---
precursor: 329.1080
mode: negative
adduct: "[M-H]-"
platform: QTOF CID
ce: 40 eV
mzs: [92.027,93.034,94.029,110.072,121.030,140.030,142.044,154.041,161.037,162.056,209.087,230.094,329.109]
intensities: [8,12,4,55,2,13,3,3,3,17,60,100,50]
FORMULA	C16H18N4O2S
SMILES	O=C(c1ccc(O)cc1)N1CCN(c2nnc(C3CC3)s2)CC1
